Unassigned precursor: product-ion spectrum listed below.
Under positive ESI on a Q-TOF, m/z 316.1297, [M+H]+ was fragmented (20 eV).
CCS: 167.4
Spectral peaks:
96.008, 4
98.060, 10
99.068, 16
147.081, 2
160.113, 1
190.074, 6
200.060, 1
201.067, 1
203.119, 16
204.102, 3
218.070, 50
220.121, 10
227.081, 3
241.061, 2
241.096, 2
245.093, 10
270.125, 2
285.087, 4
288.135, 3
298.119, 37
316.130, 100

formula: C16H17N3O4
smiles: Cc1cc(OC2CCN(C)C2=O)ccc1NC(=O)c1cocn1
